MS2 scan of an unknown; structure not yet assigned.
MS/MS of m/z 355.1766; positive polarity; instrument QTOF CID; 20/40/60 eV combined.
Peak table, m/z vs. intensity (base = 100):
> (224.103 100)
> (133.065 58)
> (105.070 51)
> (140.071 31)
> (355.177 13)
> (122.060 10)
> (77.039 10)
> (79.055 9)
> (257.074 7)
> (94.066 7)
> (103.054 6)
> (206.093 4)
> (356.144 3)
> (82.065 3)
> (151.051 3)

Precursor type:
[M+H]+
Formula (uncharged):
C19H22N4O3
Predicted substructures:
amide, lactam, benzene ring
Report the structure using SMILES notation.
Cc1noc(C2CC(=O)N(C3CN(C(=O)c4cccc(C)c4C)C3)C2)n1
